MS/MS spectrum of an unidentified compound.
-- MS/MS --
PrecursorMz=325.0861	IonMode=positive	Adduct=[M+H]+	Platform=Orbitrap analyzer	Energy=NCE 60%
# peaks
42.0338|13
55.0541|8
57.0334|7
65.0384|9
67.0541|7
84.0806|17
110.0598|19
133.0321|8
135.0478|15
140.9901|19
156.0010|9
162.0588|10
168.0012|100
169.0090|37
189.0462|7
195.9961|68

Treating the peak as [M+H]+ leaves a neutral of 325.0861 - 1.0073 = 324.0788 Da.
Got 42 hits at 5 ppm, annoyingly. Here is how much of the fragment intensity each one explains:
C13H14FN4O3P +0.2 ppm, 100%
C14H14ClFN4O2 -0.3 ppm, 100%
C9H11F3N6O4 -1.7 ppm, 90%
Tie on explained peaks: C14H14ClFN4O2 vs C13H14FN4O3P. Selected C14H14ClFN4O2 at -0.3 ppm, RDBE 9.
Peak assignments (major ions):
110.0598 C6H8NO+, loss of C8H7ClFN3O
84.0806 C5H10N+, loss of C9H5ClFN3O2
65.0384 C5H5+, loss of C9H10ClFN4O2
55.0541 C4H7+, loss of C10H8ClFN4O2
42.0338 C2H4N+, loss of C12H11ClFN3O2
Portions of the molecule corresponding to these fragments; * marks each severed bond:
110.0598 *C(=O)N1CC(*)(CC)C1
84.0806 *N1CC(*)(CC)C1
Taken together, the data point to CCC1(O)CN(C(=O)c2cn(-c3cccc(Cl)c3F)nn2)C1 (C14H14ClFN4O2).
